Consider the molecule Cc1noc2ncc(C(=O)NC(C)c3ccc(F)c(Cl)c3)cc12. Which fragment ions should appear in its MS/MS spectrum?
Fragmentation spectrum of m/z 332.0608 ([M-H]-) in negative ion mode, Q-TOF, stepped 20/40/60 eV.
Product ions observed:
Intense	118.0178	332.0611 [C16H12ClFN3O2-]
Moderate	128.9918 [C6H3ClF-]	133.0411 [C7H5N2O-]	134.0124	146.0124	198.0130 [C9H6ClFNO-]	291.0349	302.0148 [C14H6ClFN3O2-]
Faint	89.0146 [C5HN2-]	90.0221 [C5H2N2-]	91.0062	135.0199	182.9893 [C8H3ClFNO-]	317.0380 [C15H9ClFN3O2-]
